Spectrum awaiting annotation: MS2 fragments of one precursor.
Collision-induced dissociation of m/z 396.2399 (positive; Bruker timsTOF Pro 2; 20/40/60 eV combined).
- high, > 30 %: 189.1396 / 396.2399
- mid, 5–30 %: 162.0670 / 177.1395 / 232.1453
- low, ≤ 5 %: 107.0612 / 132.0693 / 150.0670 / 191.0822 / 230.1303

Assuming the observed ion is [M+H]+, M is 396.2399 - 1.0073 = 395.2326 Da.
Elemental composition C22H29N5O2 (+1.3 ppm, RDBE 11), picked from 35 formulas within 10 ppm.
Can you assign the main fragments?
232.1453 C13H18N3O+, loss of C9H12N2O
189.1396 C12H17N2+, loss of C10H13N3O2
177.1395 C11H17N2+, loss of C11H13N3O2
162.0670 C8H8N3O+, loss of C14H22N2O
107.0612 C6H7N2+, loss of C16H23N3O2
Candidate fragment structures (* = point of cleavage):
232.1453 *C(=O)NCc1ccc(N2CCCCCC2)nc1
189.1396 *Cc1ccc(N2CCCCCC2)nc1
177.1395 *c1ccc(N2CCCCCC2)nc1
107.0612 *NCc1ccc(*)nc1
With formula C22H29N5O2, the structure that explains the spectrum is O=C(NCc1ccc(N2CCCCCC2)nc1)N1CCC(Oc2cccnc2)C1.
Isomers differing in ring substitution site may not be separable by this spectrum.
